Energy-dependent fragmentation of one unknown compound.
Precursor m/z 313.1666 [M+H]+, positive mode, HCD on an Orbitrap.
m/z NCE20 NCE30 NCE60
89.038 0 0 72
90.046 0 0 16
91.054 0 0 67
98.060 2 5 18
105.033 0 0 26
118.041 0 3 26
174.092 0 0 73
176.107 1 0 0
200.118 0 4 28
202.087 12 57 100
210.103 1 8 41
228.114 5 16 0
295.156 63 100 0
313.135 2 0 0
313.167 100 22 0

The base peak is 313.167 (C17H21N4O2+) when the collision energy is low and 202.087 (C12H12NO2+) when it is high.
Fragmentation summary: 295.156 C17H19N4O+, 228.114 C13H14N3O+, 210.103 C13H12N3+, 202.087 C12H12NO2+, 200.118 C12H14N3+, 174.092 C11H12NO+, 105.033 C7H5O+, 98.060 C5H8NO+
Predicted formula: C17H20N4O2
Candidate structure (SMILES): Cc1[nH]nc(NC(=O)c2ccc(CN3CCCC3=O)cc2)c1C
